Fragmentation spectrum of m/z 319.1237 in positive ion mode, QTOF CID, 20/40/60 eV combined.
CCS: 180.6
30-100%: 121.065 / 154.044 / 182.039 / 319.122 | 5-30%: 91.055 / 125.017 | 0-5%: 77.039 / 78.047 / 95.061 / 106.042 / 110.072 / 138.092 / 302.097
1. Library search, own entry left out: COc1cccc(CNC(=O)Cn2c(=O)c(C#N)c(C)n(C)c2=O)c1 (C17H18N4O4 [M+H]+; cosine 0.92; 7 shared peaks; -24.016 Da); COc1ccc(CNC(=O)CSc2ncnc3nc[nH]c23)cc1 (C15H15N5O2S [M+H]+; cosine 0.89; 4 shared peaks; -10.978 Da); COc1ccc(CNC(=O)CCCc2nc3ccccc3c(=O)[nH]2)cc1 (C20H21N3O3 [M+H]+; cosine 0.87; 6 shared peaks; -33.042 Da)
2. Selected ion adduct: [M+H]+
3. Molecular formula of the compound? C15H18N4O2S
4. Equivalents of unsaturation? 9
5. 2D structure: COc1cccc(CNC(=O)CSc2nnc(C3CC3)[nH]2)c1
